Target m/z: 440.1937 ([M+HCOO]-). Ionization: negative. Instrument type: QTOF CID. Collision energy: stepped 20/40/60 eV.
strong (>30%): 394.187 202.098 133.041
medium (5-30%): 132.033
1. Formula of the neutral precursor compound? C21H25N5O3
2. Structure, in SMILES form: CCCOc1ccc(CNC(=O)N2CCN(c3nc4ccccc4o3)CC2)cn1
